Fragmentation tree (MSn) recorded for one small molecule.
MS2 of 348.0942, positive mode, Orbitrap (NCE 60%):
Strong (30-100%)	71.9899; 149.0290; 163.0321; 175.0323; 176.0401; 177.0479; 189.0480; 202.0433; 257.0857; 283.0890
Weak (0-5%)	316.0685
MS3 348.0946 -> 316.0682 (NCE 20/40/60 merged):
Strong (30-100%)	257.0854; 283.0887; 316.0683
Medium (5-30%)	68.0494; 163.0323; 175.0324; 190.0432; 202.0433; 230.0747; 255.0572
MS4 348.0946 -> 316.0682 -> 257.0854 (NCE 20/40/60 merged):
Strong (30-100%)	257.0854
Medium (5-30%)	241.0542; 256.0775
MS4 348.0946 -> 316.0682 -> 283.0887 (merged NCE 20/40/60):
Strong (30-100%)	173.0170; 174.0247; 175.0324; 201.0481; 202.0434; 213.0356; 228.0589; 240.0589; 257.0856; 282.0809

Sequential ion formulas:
C15H18N5OS2+ -(CH4O)-> C14H14N5S2+ -(CHNS)-> C13H13N4S+
C15H18N5OS2+ -(CH4O)-> C14H14N5S2+ -(HS)-> C14H13N5S+
Question: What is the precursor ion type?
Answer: [M+H]+
Question: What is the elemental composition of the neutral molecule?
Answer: C15H17N5OS2
Question: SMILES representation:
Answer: COCc1nsc(N2CCN(c3nc4ccccc4s3)CC2)n1
